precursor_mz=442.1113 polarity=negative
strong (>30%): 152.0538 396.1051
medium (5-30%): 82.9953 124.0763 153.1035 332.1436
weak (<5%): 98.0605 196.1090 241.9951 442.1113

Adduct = [M+HCOO]-
Neutral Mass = 397.1130
Candidate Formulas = C17H23N3O4S2 (+0.2 ppm), C17H26ClF2NOS2 (+4.7 ppm), C16H16N9O2P (-8.5 ppm); 159 CHNOPSFCl formulas within 10 ppm
Formula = C17H23N3O4S2
Smiles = CC1CC(NC(=O)N2CC(NC(=O)C3CCC3)C2)c2ccsc2S1(=O)=O
Instrument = Bruker timsTOF Pro 2
Collision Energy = 20/40/60 eV combined
Ccs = 203.1
